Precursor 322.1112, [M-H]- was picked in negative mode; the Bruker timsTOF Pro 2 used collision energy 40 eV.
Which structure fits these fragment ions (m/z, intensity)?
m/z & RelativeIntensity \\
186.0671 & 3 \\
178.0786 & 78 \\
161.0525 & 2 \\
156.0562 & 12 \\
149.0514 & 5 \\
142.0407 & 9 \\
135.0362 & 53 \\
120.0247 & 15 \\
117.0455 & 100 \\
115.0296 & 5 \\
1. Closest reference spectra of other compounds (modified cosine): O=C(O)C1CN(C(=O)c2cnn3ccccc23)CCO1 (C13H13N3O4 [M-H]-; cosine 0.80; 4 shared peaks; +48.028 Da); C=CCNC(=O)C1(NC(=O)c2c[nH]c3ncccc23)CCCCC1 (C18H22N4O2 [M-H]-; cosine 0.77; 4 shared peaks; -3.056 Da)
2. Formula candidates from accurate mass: C17H14FN5O (+0.7 ppm), C14H23F2NOS2 (-1.4 ppm), C11H19ClFN5O3 (+7.5 ppm); 45 CHNOPSFCl formulas within 10 ppm
3. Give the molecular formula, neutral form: C17H14FN5O
4. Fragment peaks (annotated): 178.0786 C9H9FN3-, 156.0562 C9H6N3-, 135.0362 C7H4FN2-, 120.0247 C7H3FN-, 117.0455 C7H5N2-
5. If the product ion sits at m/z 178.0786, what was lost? C8H4N2O
6. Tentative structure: c1ccc(F)c(C#N)c1NCCNC(=O)c1c[nH]c2ncccc12
